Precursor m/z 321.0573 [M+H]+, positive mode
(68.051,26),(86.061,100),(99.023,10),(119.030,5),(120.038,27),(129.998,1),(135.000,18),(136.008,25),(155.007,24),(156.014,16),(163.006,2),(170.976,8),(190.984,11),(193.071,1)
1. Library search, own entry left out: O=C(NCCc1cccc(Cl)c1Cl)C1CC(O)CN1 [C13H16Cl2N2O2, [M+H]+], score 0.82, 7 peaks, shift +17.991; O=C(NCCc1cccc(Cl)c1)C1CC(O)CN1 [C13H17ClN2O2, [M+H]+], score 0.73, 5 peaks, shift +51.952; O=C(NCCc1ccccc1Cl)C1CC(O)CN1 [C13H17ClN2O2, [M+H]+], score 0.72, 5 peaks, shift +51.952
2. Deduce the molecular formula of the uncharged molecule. C13H15Cl2FN2O2
3. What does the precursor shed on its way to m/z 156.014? C5H10ClN2O2
4. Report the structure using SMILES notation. Clc1ccc(F)c(Cl)c1C(C)NC(=O)C1CC(O)CN1
5. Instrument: Bruker timsTOF Pro 2
6. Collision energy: 60 eV
7. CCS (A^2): 170.8
